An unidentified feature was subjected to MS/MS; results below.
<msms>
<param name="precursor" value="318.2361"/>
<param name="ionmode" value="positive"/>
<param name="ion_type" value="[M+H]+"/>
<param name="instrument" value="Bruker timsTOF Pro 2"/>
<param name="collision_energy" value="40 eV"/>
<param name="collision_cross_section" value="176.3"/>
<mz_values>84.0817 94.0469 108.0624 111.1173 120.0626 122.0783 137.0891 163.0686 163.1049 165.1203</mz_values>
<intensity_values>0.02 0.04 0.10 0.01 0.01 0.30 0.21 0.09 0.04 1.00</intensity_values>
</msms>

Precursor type [M+H]+; M(neutral) = 318.2361 - 1.0073 = 317.2288 Da.
Within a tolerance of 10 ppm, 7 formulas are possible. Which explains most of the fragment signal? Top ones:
C11H27N9O2 +0.2 ppm, 1%
C16H29F2N3O +3.0 ppm, 99%
C19H28FN3 +6.6 ppm, 1%
C9H26F3N9 +7.9 ppm, 91%
C15H31N3O4 -8.3 ppm, 1%
Formula C16H29F2N3O matches the most product ion signal (+3.0 ppm, 3 rings plus double bonds).
Can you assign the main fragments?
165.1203 C7H15F2N2+, loss of C9H15NO
163.1049 C7H13F2N2+, loss of C9H17NO
163.0686 C6H9F2N2O+, loss of C10H21N
137.0891 C5H11F2N2+, loss of C11H19NO
122.0783 C5H10F2N+, loss of C11H20N2O
108.0624 C4H8F2N+, loss of C12H22N2O
94.0469 C3H6F2N+, loss of C13H24N2O
Result: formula C16H29F2N3O, SMILES N1(CC(F)F)CCCN(C(=O)NC2CCCCC2(C)C)CC1
